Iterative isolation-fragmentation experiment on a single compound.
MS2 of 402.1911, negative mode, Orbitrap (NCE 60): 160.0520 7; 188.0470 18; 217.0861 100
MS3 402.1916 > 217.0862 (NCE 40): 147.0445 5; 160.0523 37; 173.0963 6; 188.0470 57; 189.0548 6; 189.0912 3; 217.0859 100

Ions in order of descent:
C22H28NO6- -(C9H15NO3)-> C13H13O3-
Adduct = [M-H]-
Formula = C22H29NO6
Class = Carboxylic acids and derivatives
Smiles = CCCc1cc(=O)oc2c(C)c(OC(C)C(=O)NC(C(=O)O)C(C)CC)ccc12
Name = EiM07-16925
